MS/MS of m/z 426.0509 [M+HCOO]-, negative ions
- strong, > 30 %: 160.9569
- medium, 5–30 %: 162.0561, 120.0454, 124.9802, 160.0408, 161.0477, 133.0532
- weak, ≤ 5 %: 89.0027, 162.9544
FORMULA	C18H17Cl2NO4
PRECURSOR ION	C19H18Cl2NO6-
SMILES	O=C1CCc2ccc(OCC(O)COc3ccc(Cl)cc3Cl)cc2N1
INSTRUMENT	Bruker timsTOF Pro 2
COLLISION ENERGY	60 eV
CCS	193.2
